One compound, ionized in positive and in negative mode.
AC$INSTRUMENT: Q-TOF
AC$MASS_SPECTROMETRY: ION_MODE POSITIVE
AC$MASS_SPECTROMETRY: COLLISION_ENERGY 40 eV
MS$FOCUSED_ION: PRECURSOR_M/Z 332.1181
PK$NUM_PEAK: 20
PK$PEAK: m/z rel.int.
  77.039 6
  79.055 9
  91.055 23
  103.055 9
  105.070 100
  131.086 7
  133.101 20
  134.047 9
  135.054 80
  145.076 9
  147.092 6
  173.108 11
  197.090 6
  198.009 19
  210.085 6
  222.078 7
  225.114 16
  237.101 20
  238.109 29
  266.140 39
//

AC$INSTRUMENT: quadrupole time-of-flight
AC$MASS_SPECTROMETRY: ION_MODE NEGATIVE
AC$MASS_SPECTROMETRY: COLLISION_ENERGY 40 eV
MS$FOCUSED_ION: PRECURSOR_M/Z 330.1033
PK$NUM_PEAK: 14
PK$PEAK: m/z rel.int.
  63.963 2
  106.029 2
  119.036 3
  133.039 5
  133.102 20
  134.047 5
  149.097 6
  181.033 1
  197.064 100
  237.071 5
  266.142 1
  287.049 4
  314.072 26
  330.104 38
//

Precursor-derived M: 331.1108 from 332.1181 as [M+H]+; 331.1106 from 330.1033 as [M-H]-.
FORMULA: C15H17N5O2S
FRAGMENTS: from the [M-H]- precursor, 314.072 C14H12N5O2S-, 287.049 C12H9N5O2S-, 197.064 C10H13O2S-, 134.047 C5H4N5-, 133.102 C10H13-
SMILES: CCc1ccc(S(=O)(=O)Nc2nc3cnccn3n2)cc1CC
